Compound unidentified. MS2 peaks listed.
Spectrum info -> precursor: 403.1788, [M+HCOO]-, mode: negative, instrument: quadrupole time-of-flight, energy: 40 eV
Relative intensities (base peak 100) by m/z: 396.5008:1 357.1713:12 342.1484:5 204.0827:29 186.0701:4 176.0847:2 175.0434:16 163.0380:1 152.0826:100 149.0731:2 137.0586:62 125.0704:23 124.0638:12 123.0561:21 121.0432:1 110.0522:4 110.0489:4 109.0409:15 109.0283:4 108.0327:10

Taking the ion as [M+HCOO]-, the neutral mass is 403.1788 - 44.9982 = 358.1806 Da.
At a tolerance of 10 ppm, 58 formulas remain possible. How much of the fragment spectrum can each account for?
C19H23FN4O2 +0.3 ppm, 100%
C9H21F3N10O2 +1.4 ppm, 100%
C12H23FN10S -1.7 ppm, 100%
C16H24F2N4O3 -2.9 ppm, 100%
C12H20F2N10O +4.6 ppm, 100%
Both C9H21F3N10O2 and C19H23FN4O2 rationalize the MS/MS pattern to the same extent, and the correct formula is C19H23FN4O2 (+0.3 ppm, RDBE 10).
Breaking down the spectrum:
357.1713 C19H22FN4O2-, loss of formic acid from the adduct (CH2O2)
204.0827 C12H11FNO-, loss of C8H13N3O3
152.0826 C7H10N3O-, loss of C13H14FNO3
125.0704 C6H9N2O-, loss of C14H15FN2O3
123.0561 C6H7N2O-, loss of C14H17FN2O3
110.0522 C7H7F-, loss of C13H17N4O4
110.0489 C5H6N2O-, loss of C15H18FN2O3
109.0409 C5H5N2O-, loss of C15H19FN2O3
108.0327 C5H4N2O-, loss of C15H20FN2O3
Cleaved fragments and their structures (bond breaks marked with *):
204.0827 *C(=O)NCC1(Cc2ccc(F)cc2)CC1
152.0826 *N1CCc2c(O)nn(C)c2C1
110.0522 *Cc1ccc(F)cc1
These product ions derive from Cn1nc(O)c2c1CN(C(=O)NCC1(Cc3ccc(F)cc3)CC1)CC2, molecular formula C19H23FN4O2.
